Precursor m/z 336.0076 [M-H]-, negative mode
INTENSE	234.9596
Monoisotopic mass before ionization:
337.0151
Which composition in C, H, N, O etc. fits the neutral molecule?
C13H11ClF3NO2S
Give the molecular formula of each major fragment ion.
234.9596 C9H3ClF3S-
Structure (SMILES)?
O=C(NCCCO)c1sc2cc(C(F)(F)F)ccc2c1Cl
MS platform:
Bruker timsTOF Pro 2
Collision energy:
20/40/60 eV combined
Collision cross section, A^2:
180.6
